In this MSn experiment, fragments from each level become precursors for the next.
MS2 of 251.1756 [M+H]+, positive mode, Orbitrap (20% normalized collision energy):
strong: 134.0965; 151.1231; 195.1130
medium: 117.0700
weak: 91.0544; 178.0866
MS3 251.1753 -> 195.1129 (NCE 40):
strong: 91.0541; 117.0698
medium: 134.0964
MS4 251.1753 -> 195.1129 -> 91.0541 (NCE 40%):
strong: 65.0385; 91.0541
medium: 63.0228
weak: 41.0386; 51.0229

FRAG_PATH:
C14H23N2O2+ -(C4H8)-> C10H15N2O2+ -(C3H8N2O2)-> C7H7+
Q: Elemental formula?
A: C14H22N2O2
Q: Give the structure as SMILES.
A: CC(C)(C)OC(=O)NC(CN)Cc1ccccc1
